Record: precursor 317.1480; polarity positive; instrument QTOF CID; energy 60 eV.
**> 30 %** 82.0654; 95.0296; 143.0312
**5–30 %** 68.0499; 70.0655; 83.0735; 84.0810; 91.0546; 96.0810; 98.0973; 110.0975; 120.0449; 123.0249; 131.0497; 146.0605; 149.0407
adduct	[M+H]+
precursor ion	C15H20F3N2O2+
fragments	131.0497 C9H7O+, 84.0810 C5H10N+, 82.0654 C5H8N+
formula	C15H19F3N2O2
smiles	CC(Oc1ccccc1C(F)(F)F)C(=O)N1CCC(CN)C1
